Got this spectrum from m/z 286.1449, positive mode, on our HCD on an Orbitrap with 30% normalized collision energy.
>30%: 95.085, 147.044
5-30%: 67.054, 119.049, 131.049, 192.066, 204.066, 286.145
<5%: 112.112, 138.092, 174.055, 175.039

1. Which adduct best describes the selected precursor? [M+H-H2O]+
2. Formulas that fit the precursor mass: C18H17N5 (-0.7 ppm), C17H21NO4 (+3.7 ppm), C15H23F2NOS (+4.4 ppm), C15H18FN5O (-4.5 ppm); 12 CHNOPSFCl formulas within 5 ppm
3. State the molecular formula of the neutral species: C17H21NO4
4. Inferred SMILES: O=C1OC(C(=O)NCC2(O)CCCCC2)Cc2ccccc21
